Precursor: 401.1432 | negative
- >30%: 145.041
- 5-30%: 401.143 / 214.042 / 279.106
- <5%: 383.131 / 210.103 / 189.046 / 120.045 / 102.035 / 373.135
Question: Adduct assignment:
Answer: [M-H]-
Question: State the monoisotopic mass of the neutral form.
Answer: 402.1492
Question: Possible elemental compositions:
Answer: C15H24ClFN8S (-3.1 ppm), C23H19FN4O2 (+3.2 ppm), C23H24F2O2S (+9.9 ppm); 142 CHNOPSFCl formulas within 10 ppm
Question: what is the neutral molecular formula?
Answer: C23H19FN4O2
Question: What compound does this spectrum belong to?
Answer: N-{1-[5-(8-fluoroquinolin-3-yl)-1,2,4-oxadiazol-3-yl]cyclopentyl}benzamide
Question: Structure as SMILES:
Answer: O=C(NC1(c2noc(-c3cnc4c(F)cccc4c3)n2)CCCC1)c1ccccc1
Question: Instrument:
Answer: Bruker timsTOF Pro 2
Question: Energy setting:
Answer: 20/40/60 eV combined
Question: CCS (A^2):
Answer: 204.2
